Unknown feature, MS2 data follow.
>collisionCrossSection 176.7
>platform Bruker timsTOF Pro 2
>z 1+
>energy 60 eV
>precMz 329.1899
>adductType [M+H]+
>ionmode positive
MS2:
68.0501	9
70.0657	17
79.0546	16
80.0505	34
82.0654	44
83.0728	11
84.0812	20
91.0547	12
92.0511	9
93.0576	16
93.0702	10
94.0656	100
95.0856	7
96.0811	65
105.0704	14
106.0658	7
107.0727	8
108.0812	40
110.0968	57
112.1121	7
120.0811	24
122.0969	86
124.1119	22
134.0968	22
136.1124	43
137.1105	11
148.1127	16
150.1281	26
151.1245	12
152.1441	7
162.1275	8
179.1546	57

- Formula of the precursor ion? C16H29N2O3S+
- Label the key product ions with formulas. 122.0969 C8H12N+, 96.0811 C6H10N+, 94.0656 C6H8N+
- Which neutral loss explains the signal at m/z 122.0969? C8H17NO3S
- Which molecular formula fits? C16H28N2O3S
- From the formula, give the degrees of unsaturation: 4
- SMILES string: CC(C)(C(=O)N1CCC2C(CCCN2C2CC2)C1)S(C)(=O)=O
- Common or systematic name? 1-(1-cyclopropyl-decahydro-1,6-naphthyridin-6-yl)-2-methanesulfonyl-2-methylpropan-1-one
